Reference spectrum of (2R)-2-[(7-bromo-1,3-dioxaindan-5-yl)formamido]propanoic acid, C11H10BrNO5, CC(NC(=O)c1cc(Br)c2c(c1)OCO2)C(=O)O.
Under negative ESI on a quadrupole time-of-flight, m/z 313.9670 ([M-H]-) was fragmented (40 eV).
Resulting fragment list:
78.9189:999[Br-] 89.0033:28[C6HO-] 91.0188:116[C6H3O-] 118.0298:97[C7H4NO-] 132.0459:154 160.0402:214[C9H6NO2-] 168.9294:665[C6H2BrO-]
Ion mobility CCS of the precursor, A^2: 166.6
